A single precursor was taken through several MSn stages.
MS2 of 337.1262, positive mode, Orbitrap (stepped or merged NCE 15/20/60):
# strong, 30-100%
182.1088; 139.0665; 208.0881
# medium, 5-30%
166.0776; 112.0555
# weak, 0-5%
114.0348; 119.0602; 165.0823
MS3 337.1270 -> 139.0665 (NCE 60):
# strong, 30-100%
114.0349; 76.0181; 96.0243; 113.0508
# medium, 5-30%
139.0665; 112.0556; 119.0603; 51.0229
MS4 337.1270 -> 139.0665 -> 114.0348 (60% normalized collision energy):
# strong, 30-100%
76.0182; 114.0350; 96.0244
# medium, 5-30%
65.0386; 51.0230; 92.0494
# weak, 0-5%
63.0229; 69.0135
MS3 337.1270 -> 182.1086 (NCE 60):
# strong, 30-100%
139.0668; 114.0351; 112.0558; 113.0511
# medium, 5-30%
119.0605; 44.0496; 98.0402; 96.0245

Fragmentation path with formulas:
C16H16F3N4O+ -(C9H8F2N2O)-> C7H8FN2+
C16H16F3N4O+ -(C7H3F2NO)-> C9H13FN3+
Question: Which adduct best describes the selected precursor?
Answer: [M+H]+
Question: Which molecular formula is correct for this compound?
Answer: C16H15F3N4O
Question: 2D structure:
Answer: N(C(=O)N1CCN(c2ncccc2F)CC1)c1cc(F)cc(F)c1
